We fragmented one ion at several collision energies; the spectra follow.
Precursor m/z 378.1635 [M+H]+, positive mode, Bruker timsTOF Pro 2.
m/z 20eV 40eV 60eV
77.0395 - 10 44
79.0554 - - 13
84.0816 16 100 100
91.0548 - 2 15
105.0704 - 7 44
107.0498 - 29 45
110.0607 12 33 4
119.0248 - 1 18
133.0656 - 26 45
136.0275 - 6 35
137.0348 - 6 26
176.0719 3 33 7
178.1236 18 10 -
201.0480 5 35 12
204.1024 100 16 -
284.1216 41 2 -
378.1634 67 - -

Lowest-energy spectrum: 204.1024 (C12H14NO2+) on top. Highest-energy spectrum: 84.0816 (C5H10N+) on top.
fragments	284.1216 C13H16F2N3O2+, 204.1024 C12H14NO2+, 201.0480 C8H7F2N2O2+, 137.0348 C6H5N2O2+, 105.0704 C8H9+, 91.0548 C7H7+, 84.0816 C5H10N+
formula	C19H21F2N3O3
smiles	O=C(Nc1cccnc1OCC(F)F)N1CCC(Oc2ccccc2)CC1
